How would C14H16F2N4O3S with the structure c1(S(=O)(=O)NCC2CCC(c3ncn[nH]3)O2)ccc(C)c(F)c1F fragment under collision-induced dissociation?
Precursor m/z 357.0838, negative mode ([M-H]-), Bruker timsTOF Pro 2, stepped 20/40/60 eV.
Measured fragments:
strong (>30%): 127.036 206.009 357.084
medium (5-30%): 77.965 108.056 109.046 173.008 186.003 190.998 248.020 337.078 339.073
Ion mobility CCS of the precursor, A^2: 176.0
